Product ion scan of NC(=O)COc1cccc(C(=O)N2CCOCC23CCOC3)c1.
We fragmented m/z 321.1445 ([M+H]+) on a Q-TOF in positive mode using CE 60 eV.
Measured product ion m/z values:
121.0290:1.00|105.0341:0.65|77.0397:0.61|93.0341:0.55|133.0291:0.40|75.0239:0.37|132.0450:0.24|178.0507:0.24|104.0501:0.22|94.0657:0.15|92.0263:0.13|122.0605:0.10|161.0356:0.10|83.0501:0.07|120.0448:0.07|150.0558:0.06
Collision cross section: 169.8
